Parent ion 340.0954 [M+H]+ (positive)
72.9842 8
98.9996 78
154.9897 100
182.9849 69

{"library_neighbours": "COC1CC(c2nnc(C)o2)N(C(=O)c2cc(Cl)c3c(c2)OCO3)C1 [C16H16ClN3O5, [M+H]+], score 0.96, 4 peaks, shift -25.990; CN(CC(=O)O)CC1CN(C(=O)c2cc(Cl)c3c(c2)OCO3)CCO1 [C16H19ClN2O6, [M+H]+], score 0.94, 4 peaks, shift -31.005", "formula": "C16H18ClNO5", "fragments": "182.9849 C8H4ClO3+, 154.9897 C7H4ClO2+, 98.9996 C5H4Cl+", "groups": "carboxylic acid; amide; benzene ring; piperidine; aryl chloride", "name": "3-[1-(7-chloro-1,3-dioxaindane-5-carbonyl)piperidin-3-yl]propanoic acid", "smiles": "C(CC1CCCN(C(=O)c2cc(Cl)c3c(c2)OCO3)C1)C(=O)O", "instrument": "Bruker timsTOF Pro 2", "collision_energy": "60 eV", "ccs": "175.7"}
